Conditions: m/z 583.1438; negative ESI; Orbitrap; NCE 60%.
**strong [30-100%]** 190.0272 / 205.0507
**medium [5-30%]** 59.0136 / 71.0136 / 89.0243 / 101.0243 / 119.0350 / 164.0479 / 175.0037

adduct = [M+Cl]-
formula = C23H32O15
precursor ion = C23H32ClO15-
fragments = 205.0507 C11H9O4-, 190.0272 C10H6O4-, 164.0479 C9H8O3-, 119.0350 C4H7O4-, 101.0243 C4H5O3-, 89.0243 C3H5O3-, 71.0136 C3H3O2-, 59.0136 C2H3O2-
class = Phenylpropanoids and polyketides > Cinnamic acids and derivatives > Hydroxycinnamic acids and derivatives
smiles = COc1cc(C=CC(=O)OC2C(O)C(CO)OC2(CO)OC2OC(CO)C(O)C(O)C2O)cc(OC)c1O
name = Sibiricose A6
main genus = Polygala
